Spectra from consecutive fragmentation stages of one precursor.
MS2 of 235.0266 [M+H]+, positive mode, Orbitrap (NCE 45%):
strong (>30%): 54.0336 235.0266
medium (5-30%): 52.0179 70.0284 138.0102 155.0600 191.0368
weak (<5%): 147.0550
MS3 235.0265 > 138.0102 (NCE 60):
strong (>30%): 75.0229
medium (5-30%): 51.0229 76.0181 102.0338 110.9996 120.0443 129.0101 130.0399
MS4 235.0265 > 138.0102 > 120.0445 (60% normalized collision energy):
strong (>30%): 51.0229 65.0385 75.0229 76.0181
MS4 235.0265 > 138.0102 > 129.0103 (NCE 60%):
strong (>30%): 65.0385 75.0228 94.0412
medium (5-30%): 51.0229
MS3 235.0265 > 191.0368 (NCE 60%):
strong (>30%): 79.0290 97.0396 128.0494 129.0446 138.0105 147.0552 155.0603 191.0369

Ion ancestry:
C11H8ClN2O2+ -(CO2)-> C10H8ClN2+
formula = C11H7ClN2O2
smiles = O=C(O)c1cnc(-c2ccccc2Cl)nc1
name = 2-(2-CHLOROPHENYL)PYRIMIDINE-5-CARBOXYLIC ACID
